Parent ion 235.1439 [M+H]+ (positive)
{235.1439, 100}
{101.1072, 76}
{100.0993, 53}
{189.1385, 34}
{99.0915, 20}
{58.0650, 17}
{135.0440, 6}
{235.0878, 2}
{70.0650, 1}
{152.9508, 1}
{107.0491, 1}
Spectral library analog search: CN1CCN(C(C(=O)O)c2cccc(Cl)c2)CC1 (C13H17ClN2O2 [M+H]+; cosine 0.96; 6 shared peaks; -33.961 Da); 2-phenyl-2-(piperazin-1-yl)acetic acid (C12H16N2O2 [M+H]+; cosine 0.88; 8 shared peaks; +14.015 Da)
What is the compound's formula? C13H18N2O2
Product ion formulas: 189.1385 C12H17N2+, 101.1072 C5H13N2+, 100.0993 C5H12N2+, 99.0915 C5H11N2+, 58.0650 C3H8N+
Predicted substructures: carboxylic acid; tertiary amine; benzene ring; piperazine
SMILES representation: CN1CCN(C(C(=O)O)c2ccccc2)CC1
Instrument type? Orbitrap ID-X
CE: NCE 20%
